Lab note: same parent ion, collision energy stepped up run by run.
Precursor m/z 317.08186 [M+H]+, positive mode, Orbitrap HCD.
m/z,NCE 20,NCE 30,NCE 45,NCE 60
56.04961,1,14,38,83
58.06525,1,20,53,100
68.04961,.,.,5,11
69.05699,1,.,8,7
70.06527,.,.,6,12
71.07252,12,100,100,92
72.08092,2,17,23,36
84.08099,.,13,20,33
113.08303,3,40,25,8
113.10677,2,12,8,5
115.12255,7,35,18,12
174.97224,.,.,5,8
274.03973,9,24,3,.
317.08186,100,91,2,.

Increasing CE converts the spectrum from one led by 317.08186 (C14H19Cl2N2O2+) to one led by 58.06525 (C3H8N+).
- Write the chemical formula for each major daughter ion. 274.03973 C12H14Cl2NO2+; 115.12255 C6H15N2+; 113.10677 C6H13N2+; 113.08303 C6H11NO+; 84.08099 C5H10N+; 72.08092 C4H10N+; 71.07252 C4H9N+; 70.06527 C4H8N+
- Which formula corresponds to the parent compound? C14H18Cl2N2O2
- Elucidated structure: CCN1CCN(C(=O)COc2ccc(Cl)cc2Cl)CC1
